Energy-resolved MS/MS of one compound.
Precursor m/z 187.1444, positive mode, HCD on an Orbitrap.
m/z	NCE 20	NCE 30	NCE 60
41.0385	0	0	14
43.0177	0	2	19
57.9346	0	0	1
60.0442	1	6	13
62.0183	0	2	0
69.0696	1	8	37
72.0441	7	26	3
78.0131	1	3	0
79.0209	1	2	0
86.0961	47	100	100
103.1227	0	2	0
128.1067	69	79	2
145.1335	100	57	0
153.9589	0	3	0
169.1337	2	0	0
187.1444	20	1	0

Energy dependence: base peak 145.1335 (C7H17N2O+) at low CE -> 86.0961 (C5H12N+) at high CE.
{"adduct": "[M+H]+", "fragments": "145.1335 C7H17N2O+; 128.1067 C7H14NO+; 86.0961 C5H12N+; 72.0441 C3H6NO+; 69.0696 C5H9+; 60.0442 C2H6NO+; 43.0177 C2H3O+; 41.0385 C3H5+", "formula": "C9H18N2O2", "smiles": "CC(=O)NCCCCCNC(C)=O", "name": "N-(5-acetamidopentyl)acetamide"}
